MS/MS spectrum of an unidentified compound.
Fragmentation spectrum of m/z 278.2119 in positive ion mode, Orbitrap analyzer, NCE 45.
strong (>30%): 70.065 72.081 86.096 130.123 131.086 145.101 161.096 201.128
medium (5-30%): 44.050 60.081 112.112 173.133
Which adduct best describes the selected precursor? [M+H]+
Assigned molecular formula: C17H27NO2
In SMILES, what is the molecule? Cc1ccc(OCC(O)C(C)NC(C)C)c2c1CCC2
Compound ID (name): Zenidolol
